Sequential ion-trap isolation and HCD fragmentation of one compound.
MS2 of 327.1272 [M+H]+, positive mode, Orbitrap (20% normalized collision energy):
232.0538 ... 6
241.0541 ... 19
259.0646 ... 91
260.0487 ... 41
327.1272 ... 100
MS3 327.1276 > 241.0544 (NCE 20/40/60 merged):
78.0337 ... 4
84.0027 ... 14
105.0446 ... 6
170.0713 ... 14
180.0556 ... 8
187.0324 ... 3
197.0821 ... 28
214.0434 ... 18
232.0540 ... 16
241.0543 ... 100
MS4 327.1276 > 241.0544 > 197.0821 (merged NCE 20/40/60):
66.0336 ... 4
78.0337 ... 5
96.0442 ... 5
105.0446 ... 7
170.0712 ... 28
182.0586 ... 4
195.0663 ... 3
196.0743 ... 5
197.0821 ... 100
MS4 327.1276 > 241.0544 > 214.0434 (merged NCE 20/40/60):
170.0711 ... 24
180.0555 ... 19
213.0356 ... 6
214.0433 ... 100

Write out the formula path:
C17H19N4OS+ -(C5H10O)-> C12H9N4S+ -(CS)-> C11H9N4+
C17H19N4OS+ -(C5H10O)-> C12H9N4S+ -(CHN)-> C11H8N3S+
Question: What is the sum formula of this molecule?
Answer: C17H18N4OS
Question: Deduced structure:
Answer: Cc1cc(C(=O)NC2CCCC2)nc2cc(-c3cccs3)nn12
Question: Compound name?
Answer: N-CYCLOPENTYL-7-METHYL-2-(THIOPHEN-2-YL)PYRAZOLO[1,5-A]PYRIMIDINE-5-CARBOXAMIDE
